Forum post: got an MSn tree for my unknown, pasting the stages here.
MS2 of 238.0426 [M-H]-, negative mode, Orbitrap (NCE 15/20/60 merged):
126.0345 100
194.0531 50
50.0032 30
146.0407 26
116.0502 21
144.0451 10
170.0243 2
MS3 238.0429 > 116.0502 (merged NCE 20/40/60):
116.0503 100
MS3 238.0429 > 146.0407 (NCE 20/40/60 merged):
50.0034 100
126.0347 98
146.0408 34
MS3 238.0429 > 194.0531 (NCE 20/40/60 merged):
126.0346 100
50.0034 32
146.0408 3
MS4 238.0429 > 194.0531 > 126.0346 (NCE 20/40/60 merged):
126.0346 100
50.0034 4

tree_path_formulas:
C10H6F2N3O2- -(CO2)-> C9H6F2N3-
Molecular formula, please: C10H7F2N3O2
Candidate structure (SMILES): O=C(O)c1nnn(-c2ccccc2)c1C(F)F
